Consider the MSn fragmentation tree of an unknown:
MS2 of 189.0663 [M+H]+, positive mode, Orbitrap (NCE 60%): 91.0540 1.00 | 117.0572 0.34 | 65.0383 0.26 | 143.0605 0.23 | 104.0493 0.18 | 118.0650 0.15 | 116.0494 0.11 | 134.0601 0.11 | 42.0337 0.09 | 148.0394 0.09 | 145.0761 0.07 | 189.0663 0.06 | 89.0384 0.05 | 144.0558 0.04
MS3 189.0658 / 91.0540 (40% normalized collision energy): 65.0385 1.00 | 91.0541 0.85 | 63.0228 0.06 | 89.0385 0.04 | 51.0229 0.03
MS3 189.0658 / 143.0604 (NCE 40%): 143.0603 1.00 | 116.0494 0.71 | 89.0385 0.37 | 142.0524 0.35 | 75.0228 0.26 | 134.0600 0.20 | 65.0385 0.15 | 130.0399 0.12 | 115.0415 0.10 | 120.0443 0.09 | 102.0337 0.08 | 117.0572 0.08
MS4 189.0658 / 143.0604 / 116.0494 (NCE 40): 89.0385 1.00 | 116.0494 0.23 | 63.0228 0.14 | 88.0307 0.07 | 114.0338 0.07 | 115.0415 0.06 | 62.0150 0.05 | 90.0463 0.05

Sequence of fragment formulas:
C10H9N2O2+, minus CH2O2 gives C9H7N2+, minus CHN gives C8H6N+
Q: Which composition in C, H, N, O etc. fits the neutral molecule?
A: C10H8N2O2
Q: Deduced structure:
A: O=C(O)c1cccc(-n2ccnc2)c1
Q: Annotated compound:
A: 3-(1H-imidazol-1-yl)benzoic acid
